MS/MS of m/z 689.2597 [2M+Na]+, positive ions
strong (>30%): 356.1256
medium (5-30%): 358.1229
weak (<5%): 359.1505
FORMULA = C16H20ClN5O
INSTRUMENT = Bruker timsTOF Pro 2
COLLISION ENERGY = 40 eV
CCS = 244.6
